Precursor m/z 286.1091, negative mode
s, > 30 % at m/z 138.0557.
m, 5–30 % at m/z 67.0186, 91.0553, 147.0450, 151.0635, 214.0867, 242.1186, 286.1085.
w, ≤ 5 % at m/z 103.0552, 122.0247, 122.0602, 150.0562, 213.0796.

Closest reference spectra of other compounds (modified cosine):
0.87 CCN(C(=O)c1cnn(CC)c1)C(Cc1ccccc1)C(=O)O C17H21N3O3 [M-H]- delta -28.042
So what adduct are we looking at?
[M-H]-
Formulas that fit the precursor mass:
C11H20F3NO2S (-1.1 ppm), C10H23Cl2N3O2 (-1.2 ppm), C13H18FNO5 (-1.8 ppm), C16H17NO4 (+2.2 ppm); 30 CHNOPSFCl formulas within 10 ppm
Provide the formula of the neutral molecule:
C16H17NO4
What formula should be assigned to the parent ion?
C16H16NO4-
What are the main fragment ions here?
242.1186 C15H16NO2-; 151.0635 C8H9NO2-; 147.0450 C9H7O2-; 138.0557 C7H8NO2-; 91.0553 C7H7-
Key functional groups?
carboxylic acid; amide; benzene ring; furan
Proposed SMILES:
CCN(C(=O)c1ccoc1)C(Cc1ccccc1)C(=O)O
Which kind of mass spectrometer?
Bruker timsTOF Pro 2
Collision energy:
20/40/60 eV combined
CCS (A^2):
165.7
